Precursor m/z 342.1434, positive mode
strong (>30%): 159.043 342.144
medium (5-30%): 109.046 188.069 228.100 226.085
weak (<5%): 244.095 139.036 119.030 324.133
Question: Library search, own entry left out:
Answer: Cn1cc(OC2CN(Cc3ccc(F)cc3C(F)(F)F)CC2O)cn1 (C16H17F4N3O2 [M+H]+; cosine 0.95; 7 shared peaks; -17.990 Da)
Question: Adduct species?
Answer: [M+H]+
Question: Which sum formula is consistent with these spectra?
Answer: C16H18F3N3O2
Question: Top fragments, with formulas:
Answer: 244.095 C12H13F3NO+, 228.100 C12H13F3N+, 188.069 C9H9F3N+
Question: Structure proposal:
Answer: Cn1cc(OC2CN(Cc3cccc(C(F)(F)F)c3)CC2O)cn1
Question: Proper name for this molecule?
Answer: (3R,4R)-4-[(1-methyl-1H-pyrazol-4-yl)oxy]-1-{[3-(trifluoromethyl)phenyl]methyl}pyrrolidin-3-ol
Question: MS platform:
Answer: Bruker timsTOF Pro 2
Question: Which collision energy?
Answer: stepped 20/40/60 eV
